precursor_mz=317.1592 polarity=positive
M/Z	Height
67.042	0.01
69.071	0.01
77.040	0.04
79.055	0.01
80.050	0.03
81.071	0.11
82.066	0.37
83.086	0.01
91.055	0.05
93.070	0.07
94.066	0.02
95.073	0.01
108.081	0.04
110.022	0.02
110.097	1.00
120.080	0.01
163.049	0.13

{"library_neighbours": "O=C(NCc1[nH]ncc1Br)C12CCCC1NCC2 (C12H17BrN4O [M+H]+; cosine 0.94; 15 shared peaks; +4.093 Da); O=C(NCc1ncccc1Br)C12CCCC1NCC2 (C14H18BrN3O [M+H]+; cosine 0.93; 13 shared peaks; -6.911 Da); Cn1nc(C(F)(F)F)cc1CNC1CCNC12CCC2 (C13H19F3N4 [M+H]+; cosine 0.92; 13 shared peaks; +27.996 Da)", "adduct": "[M+H]+", "formula": "C14H19F3N4O", "fragments": "163.049 C6H6F3N2+, 110.097 C7H12N+, 82.066 C5H8N+", "groups": "amide, secondary amine, pyrrolidine, pyrazole, trifluoromethyl", "smiles": "Cn1nc(CNC(=O)C23CCCC2NCC3)cc1C(F)(F)F", "instrument": "Bruker timsTOF Pro 2", "collision_energy": "60 eV", "ccs": "175.4"}
